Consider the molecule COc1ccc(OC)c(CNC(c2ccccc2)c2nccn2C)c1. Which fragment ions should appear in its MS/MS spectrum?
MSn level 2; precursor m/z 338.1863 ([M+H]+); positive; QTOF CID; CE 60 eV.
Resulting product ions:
mz,intensity,formula
91.055,19,C7H7+
103.055,60,C8H7+
121.065,24,C8H9O+
130.066,100,C9H8N+
155.061,22,C10H7N2+
156.068,22,C10H8N2+
170.084,78,C11H10N2+
171.092,97,C11H11N2+
